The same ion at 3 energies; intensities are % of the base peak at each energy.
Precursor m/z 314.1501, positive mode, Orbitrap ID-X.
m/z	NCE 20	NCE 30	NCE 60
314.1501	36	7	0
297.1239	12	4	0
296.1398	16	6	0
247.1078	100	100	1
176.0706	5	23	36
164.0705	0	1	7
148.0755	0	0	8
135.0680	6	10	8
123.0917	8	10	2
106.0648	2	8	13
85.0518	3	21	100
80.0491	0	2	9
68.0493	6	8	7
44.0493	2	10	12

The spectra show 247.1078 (C13H15N2O3+) as the strongest signal at low energy, with 85.0518 (C4H7NO+) taking its place at high energy.
ADDUCT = [M+H]+
FORMULA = C17H19N3O3
SMILES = O=C(COc1ccc2c(c1)NC(=O)CC2)NCCn1cccc1
